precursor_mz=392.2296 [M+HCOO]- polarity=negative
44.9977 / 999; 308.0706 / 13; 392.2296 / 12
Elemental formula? C18H29N5O2
Give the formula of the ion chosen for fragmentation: C19H30N5O4-
Molecular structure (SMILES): c1(CN(C)C(=O)CC2CCC(C)(C)CC2)nnc2n1CCN(C)C2=O
MS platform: Orbitrap ID-X
Energy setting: NCE 15%
